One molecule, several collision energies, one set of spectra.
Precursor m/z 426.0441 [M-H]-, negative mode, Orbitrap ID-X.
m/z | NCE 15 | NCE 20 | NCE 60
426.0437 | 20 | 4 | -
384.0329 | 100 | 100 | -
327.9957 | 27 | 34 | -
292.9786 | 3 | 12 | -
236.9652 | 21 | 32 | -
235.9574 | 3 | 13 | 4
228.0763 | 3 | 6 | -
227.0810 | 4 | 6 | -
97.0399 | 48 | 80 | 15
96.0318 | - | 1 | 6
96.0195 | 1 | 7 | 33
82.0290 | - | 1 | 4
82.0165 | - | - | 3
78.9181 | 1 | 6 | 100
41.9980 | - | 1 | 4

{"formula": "C20H18BrN3O3", "smiles": "Cc1cc(NC(=O)C(Cc2ccccc2)NC(=O)c2cccc(Br)c2)no1"}
